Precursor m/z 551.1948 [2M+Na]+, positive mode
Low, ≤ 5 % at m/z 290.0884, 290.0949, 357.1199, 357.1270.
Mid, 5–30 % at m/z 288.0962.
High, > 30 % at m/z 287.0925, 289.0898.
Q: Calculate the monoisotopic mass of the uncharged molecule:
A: 264.1029
Q: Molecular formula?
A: C14H17ClN2O
Q: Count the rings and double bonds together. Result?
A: 7
Q: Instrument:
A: Bruker timsTOF Pro 2
Q: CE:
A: stepped 20/40/60 eV
Q: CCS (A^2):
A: 243.8
